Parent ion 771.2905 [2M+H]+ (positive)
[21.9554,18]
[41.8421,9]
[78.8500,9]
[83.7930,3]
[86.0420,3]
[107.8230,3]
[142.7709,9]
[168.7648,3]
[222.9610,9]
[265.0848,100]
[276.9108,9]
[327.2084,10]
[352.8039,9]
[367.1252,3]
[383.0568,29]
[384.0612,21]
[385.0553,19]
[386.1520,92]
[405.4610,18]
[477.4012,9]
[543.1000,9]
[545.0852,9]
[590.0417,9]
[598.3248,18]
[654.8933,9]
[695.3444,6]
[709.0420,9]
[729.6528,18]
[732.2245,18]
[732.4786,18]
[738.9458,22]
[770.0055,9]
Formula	C18H20ClN7O
Rdbe	12
Smiles	n1(-c2ccccc2Cl)nc(C(=O)NC2(c3nnc[nH]3)CCC2)nc1CCC
Name	1-(2-chlorophenyl)-5-propyl-N-[1-(4H-1,2,4-triazol-3-yl)cyclobutyl]-1H-1,2,4-triazole-3-carboxamide
Instrument	Bruker timsTOF Pro 2
Collision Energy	40 eV
Ccs	256.3
